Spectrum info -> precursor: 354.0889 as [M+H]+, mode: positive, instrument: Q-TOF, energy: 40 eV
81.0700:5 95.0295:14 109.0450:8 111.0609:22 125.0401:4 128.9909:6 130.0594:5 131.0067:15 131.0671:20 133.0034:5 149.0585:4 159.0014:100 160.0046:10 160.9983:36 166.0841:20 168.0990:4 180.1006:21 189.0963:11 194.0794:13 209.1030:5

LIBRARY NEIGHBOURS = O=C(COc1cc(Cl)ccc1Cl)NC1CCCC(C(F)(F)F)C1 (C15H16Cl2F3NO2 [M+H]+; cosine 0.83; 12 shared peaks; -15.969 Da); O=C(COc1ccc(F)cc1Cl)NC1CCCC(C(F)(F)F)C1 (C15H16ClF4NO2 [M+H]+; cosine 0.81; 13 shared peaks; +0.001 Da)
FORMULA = C15H16ClF4NO2
PRECURSOR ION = C15H17ClF4NO2+
FRAGMENTS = 180.1006 C8H13F3N+, 166.0841 C7H11F3N+, 131.0671 C7H9F2+, 111.0609 C7H8F+, 95.0295 C6H4F+
GROUPS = amide; benzene ring; trifluoromethyl; aryl fluoride; aryl chloride
SMILES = c1cc(F)cc(Cl)c1OCC(=O)NC1CCCCC1C(F)(F)F
